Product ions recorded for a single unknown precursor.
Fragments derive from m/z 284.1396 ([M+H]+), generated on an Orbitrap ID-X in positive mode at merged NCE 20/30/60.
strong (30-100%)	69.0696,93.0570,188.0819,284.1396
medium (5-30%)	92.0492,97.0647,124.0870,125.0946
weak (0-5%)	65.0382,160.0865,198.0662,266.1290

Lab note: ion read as [M+H]+, so M = 284.1396 - 1.0073 = 283.1323 Da.
Even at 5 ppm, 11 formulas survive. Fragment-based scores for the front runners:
C8H19ClFN7O -0.1 ppm, 90%
C7H19FN7O2P +0.5 ppm, 96%
C16H17N3O2 +0.9 ppm, 100%
C11H18ClN7 +3.9 ppm, 96%
Peak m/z 97.0647 is consistent with C6H9O+, a subformula of C16H17N3O2 but not of C11H18ClN7.
Assigned: C16H17N3O2; ppm error +0.9; rings + double bonds 10.
Fragments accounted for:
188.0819 C10H10N3O+, loss of C6H8O
97.0647 C6H9O+, loss of C10H9N3O
93.0570 C6H7N+, loss of C10H11N2O2
92.0492 C6H6N+, loss of C10H12N2O2
69.0696 C5H9+, loss of C11H9N3O2
Annotation: O=C(Nc1ccc(Oc2cnccn2)cc1)C1CCCC1, C16H17N3O2
